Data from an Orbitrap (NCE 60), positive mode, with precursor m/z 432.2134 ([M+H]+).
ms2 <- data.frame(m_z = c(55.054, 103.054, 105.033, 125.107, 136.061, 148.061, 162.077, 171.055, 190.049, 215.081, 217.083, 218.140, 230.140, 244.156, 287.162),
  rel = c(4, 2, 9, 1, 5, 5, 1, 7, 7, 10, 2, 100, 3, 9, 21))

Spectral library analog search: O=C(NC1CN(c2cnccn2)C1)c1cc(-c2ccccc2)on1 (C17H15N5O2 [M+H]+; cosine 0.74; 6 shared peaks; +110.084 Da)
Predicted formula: C23H25N7O2
Proposed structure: C(Cn1ncc2c(N3CCCCCC3)ncnc21)NC(=O)c1cc(-c2ccccc2)on1
